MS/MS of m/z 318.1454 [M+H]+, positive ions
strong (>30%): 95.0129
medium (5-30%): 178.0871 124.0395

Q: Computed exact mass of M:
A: 317.1376
Q: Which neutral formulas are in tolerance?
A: C9H19N9O2S (-0.4 ppm), C16H19N3O4 (+1.8 ppm), C14H21F2N3OS (+2.5 ppm), C15H24ClNO4 (-4.0 ppm); 41 CHNOPSFCl formulas within 10 ppm
Q: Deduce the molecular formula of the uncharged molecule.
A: C16H19N3O4
Q: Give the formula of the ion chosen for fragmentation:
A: C16H20N3O4+
Q: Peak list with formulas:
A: 178.0871 C10H12NO2+; 124.0395 C6H6NO2+; 95.0129 C5H3O2+
Q: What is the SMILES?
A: CCOC(=O)c1cnn(C2CCCN(C(=O)c3ccco3)C2)c1
Q: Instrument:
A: Bruker timsTOF Pro 2
Q: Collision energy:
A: 40 eV
Q: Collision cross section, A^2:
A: 174.9
